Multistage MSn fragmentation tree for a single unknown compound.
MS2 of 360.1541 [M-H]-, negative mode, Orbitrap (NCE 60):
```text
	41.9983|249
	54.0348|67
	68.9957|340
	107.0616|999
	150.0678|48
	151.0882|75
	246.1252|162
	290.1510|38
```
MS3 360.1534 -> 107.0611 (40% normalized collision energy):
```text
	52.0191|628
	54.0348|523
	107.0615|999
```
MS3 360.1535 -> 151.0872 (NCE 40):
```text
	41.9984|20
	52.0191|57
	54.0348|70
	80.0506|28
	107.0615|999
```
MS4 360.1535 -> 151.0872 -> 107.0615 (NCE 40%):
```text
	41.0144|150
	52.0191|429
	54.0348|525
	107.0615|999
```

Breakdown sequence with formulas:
C16H21F3N3O3- -(C10H14F3NO3)-> C6H7N2-
C16H21F3N3O3- -(C8H10F3NO2)-> C8H11N2O- -(C2H4O)-> C6H7N2-
- Neutral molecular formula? C16H22F3N3O3
- Best-matching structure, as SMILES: CC1Cc2c(C(=O)NC3CCC(O)(C(F)(F)F)CC3)n[nH]c2C(C)O1
